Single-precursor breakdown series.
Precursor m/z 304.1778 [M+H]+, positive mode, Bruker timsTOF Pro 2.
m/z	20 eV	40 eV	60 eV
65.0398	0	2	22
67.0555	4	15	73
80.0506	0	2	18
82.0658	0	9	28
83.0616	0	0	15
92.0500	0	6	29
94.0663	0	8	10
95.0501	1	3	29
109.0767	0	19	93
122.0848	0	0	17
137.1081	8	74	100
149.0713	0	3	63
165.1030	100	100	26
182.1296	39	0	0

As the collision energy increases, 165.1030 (C9H13N2O+) gives way to 137.1081 (C8H13N2+) as the dominant ion.
{"fragments": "182.1296 C9H16N3O+; 165.1030 C9H13N2O+; 149.0713 C8H9N2O+; 137.1081 C8H13N2+; 122.0848 C7H10N2+; 109.0767 C6H9N2+; 95.0501 C6H7O+; 92.0500 C6H6N+", "formula": "C15H21N5O2", "smiles": "CCc1n[nH]c(=O)c(CNC(=O)C2CCC3(C2)N=N3)c1CC"}
